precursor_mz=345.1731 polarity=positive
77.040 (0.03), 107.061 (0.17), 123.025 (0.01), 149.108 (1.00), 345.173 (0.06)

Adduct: [M+H]+
Formula: C18H21FN4O2
Smiles: CC(NC(=O)CNC(=O)c1ccc(F)cc1)c1cc2n(n1)CCCC2
Name: 2-[(4-fluorophenyl)formamido]-N-(1-{4H,5H,6H,7H-pyrazolo[1,5-a]pyridin-2-yl}ethyl)acetamide
Instrument: Bruker timsTOF Pro 2
Collision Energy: stepped 20/40/60 eV
